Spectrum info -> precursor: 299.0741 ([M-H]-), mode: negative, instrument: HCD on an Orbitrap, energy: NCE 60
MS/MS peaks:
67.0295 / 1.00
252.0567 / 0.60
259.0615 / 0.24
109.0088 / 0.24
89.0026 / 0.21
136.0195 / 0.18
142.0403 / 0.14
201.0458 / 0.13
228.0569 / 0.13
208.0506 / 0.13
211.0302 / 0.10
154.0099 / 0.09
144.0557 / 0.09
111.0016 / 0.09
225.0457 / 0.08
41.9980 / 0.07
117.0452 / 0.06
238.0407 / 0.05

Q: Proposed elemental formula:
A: C15H10F2N4O
Q: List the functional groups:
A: amide, benzene ring, pyridine, pyrazole, aryl fluoride
Q: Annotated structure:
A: O=C(Nc1cc(F)ccc1F)c1ccc(-n2cccn2)nc1
